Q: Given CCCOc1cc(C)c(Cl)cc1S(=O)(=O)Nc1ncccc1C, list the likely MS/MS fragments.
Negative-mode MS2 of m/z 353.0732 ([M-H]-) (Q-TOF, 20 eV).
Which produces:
ms2 = [
    (353.073, 100, "C16H18ClN2O3S-"),
    (289.112, 68),
    (293.017, 64, "C13H10ClN2O2S-"),
    (246.055, 6),
    (246.059, 2, "C13H12NO2S-")
]
CCS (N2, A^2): 178.9
